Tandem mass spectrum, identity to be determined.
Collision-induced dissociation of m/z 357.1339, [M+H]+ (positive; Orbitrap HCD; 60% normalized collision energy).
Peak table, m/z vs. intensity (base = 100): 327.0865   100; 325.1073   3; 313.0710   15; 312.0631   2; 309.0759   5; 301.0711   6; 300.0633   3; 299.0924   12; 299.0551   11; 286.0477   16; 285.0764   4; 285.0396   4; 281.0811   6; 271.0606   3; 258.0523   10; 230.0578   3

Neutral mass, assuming [M+H]+: 357.1339 - 1.0073 = 356.1266 Da.
My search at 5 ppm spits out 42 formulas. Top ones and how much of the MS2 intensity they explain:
C13H20N6O4S -0.1 ppm, 87%
C11H22FN4O6P +1.5 ppm, 86%
C20H20O6 +1.8 ppm, 97%
C18H22F2O3S +2.4 ppm, 94%
C8H20F4N6O3S +3.5 ppm, 86%
Scoring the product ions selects C20H20O6 (mass error +1.8 ppm, RDBE 11).
Top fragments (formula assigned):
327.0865 C18H15O6+, loss of C2H6
313.0710 C17H13O6+, loss of C3H8
301.0711 C16H13O6+, loss of C4H8
299.0924 C17H15O5+, loss of C3H6O
299.0551 C16H11O6+, loss of C4H10
286.0477 C15H10O6+, loss of C5H11
258.0523 C14H10O5+, loss of C6H11O
Chemical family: Phenalenes / Phenalenones
Top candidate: (+/-)-Deoxyherqueinone, C20H20O6, SMILES COC1=C(O)c2c(O)c3c(c4c(C)cc(O)c(c24)C1=O)OC(C)C3(C)C
